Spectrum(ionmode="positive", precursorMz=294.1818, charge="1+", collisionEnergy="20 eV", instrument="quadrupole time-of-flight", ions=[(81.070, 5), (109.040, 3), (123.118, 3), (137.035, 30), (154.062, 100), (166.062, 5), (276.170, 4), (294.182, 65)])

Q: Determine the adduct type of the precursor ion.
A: [M+H]+
Q: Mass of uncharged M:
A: 293.1739
Q: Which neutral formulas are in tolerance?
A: C15H23N3O3 (+2.0 ppm), C14H28ClNO3 (-4.3 ppm), C12H27N3O3S (-9.5 ppm); 13 CHNOPSFCl formulas within 10 ppm
Q: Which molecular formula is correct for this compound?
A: C15H23N3O3
Q: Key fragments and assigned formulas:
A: 276.170 C15H22N3O2+; 166.062 C7H8N3O2+; 154.062 C6H8N3O2+; 137.035 C6H5N2O2+; 81.070 C6H9+
Q: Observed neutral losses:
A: H2O (water) to 276.170
Q: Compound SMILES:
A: COc1cnc(C(=O)NCC2(C(C)CCO)CCC2)nc1
